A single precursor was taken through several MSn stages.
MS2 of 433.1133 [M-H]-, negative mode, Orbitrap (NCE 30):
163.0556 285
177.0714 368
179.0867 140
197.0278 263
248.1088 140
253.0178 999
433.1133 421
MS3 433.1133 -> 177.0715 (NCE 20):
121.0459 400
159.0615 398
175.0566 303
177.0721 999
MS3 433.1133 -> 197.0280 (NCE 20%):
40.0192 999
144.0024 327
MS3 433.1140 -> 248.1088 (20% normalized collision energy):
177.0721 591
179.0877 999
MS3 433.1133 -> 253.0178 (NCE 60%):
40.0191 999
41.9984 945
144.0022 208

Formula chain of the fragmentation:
C22H20ClF2N2O3- -(C13H13FO3)-> C9H7ClFN2-
C22H20ClF2N2O3- -(C8H5ClFNO)-> C14H15FNO2-
Determine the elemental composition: C22H21ClF2N2O3
SMILES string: O=C1C(NC(=O)C2(c3ccc(F)cc3)CCOCC2)CCN1c1ccc(Cl)c(F)c1
